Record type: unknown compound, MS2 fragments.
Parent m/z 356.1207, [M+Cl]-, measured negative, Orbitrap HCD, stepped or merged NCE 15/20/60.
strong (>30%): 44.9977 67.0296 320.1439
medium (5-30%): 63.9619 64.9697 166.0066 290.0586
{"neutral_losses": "ClH (hydrogen chloride) to 320.1439", "formula": "C16H23N3O2S", "smiles": "Cc1cc(C)c(C)c(S(=O)(=O)NCCCn2ccnc2)c1C"}
